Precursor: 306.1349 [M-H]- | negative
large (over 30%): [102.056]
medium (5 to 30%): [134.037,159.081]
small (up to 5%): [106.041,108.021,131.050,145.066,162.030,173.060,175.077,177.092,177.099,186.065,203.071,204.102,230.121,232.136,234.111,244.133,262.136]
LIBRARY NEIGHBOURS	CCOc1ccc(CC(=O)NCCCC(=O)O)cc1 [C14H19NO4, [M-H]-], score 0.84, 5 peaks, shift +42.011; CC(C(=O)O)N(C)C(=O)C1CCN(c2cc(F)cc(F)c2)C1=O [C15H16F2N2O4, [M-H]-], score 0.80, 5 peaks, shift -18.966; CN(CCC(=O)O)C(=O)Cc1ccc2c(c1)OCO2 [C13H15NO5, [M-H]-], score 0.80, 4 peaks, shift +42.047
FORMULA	C16H21NO5
FRAGMENTS	244.133 C15H18NO2-; 204.102 C12H14NO2-; 159.081 C11H11O-; 145.066 C10H9O-; 134.037 C8H6O2-; 102.056 C4H8NO2-
RDBE	7
SMILES	CCN(CC(=O)O)C(=O)CCc1ccc2c(c1)OCCCO2
INSTRUMENT	Bruker timsTOF Pro 2
COLLISION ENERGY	40 eV
CCS	238.2
